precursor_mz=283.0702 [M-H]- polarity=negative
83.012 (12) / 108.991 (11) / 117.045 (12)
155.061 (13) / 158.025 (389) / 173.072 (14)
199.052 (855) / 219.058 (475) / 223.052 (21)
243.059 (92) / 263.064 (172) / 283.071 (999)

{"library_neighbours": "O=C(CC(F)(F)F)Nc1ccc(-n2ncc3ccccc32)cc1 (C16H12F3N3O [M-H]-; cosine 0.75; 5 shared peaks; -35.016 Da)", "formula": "C13H11F3N2O2", "neutral_losses": "FH (hydrogen fluoride) to 263.064", "smiles": "Cc1coc(-c2cccc(NC(=O)CC(F)(F)F)c2)n1", "instrument": "Bruker timsTOF Pro 2", "collision_energy": "stepped 20/40/60 eV", "ccs": "163.2"}
